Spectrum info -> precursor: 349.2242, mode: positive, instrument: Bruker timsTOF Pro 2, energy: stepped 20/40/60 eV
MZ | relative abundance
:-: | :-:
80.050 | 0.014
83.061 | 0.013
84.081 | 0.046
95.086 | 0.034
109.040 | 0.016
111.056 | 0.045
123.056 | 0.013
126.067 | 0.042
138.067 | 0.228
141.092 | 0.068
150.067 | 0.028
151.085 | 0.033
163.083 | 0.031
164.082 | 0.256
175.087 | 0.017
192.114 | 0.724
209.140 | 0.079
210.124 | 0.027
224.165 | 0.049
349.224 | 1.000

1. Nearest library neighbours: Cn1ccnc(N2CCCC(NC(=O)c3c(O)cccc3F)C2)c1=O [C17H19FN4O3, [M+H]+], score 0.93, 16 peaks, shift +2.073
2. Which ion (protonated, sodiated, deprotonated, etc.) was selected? [M+H]+
3. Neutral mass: 348.2161
4. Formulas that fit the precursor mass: C18H28N4O3 (+2.2 ppm), C17H32O7 (+6.1 ppm), C16H27F3N4O (+9.3 ppm); 22 CHNOPSFCl formulas within 10 ppm
5. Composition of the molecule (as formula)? C18H28N4O3
6. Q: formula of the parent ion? C18H29N4O3+
7. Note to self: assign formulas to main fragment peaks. 192.114 C10H14N3O+; 164.082 C8H10N3O+; 138.067 C6H8N3O+
8. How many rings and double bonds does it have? 7
9. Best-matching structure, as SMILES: CCC1CC(C(=O)NC2CCCN(c3nccn(C)c3=O)C2)CCO1
